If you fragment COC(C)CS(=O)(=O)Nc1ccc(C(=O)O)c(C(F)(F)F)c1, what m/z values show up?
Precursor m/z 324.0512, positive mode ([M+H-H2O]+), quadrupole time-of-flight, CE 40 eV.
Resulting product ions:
# m/z,Height
138.016,0.07
158.022,1.00
160.039,0.06
166.011,0.10
166.019,0.04
186.017,0.21
188.033,0.13
249.978,0.34
CCS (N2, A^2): 162.8
